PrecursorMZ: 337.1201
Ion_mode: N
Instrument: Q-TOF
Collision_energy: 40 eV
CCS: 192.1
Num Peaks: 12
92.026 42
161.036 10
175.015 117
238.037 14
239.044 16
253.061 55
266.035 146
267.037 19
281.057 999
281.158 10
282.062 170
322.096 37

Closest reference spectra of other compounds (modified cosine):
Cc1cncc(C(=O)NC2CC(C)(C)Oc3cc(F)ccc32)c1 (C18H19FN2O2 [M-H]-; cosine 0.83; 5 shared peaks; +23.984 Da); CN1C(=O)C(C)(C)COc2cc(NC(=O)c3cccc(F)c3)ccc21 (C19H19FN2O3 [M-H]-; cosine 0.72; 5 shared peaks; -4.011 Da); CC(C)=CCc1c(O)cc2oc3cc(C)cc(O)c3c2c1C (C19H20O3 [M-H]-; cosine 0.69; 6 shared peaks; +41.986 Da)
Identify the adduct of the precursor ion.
[M-H]-
Which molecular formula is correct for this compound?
C19H18N2O4
Major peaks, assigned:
281.057 C15H9N2O4-; 266.035 C14H6N2O4-; 253.061 C14H9N2O3-; 175.015 C8H3N2O3-; 92.026 C6H4O-
Putative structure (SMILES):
Cn1c(=O)oc2cc(NC(=O)c3ccc(OCC4CC4)cc3)ccc21
